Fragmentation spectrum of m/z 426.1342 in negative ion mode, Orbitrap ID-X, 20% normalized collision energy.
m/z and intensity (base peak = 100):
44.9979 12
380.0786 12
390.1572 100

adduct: [M+Cl]-
candidate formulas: C20H29Cl2F2N (+0.7 ppm), C21H21N5O3 (+0.9 ppm), C19H23F2N5S (+1.5 ppm), C11H27F2N7O2S2 (+3.1 ppm), C11H27FN5O7P (+4.1 ppm); 48 CHNOPSFCl formulas within 5 ppm
formula: C21H21N5O3
fragments: 390.1572 C21H20N5O3-
neutral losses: ClH (hydrogen chloride) to 390.1572
groups: amide; benzene ring; morpholine
smiles: Cc1c(NC(=O)c2ccc(-n3cnnc3)cc2)cccc1C(=O)N1CCOCC1
